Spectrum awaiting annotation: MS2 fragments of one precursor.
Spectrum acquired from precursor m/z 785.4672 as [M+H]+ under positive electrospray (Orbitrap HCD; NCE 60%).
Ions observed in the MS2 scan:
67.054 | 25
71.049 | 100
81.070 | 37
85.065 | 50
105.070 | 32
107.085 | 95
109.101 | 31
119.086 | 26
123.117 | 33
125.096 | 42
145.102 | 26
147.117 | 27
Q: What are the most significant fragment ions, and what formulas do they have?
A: 107.085 C8H11+; 85.065 C5H9O+; 71.049 C4H7O+
Q: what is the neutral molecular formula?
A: C41H68O14
Q: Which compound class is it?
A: Steroids and steroid derivatives / Steroidal glycosides
Q: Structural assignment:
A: CC(C)(O)C1CCC(C)(C2C(O)CC3(C)C4CC(O)C5C(C)(C)C(OC6OCC(O)C(O)C6OC6OC(CO)C(O)C(O)C6O)CCC56CC46CCC23C)O1
Q: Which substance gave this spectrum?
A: Astragaloside III
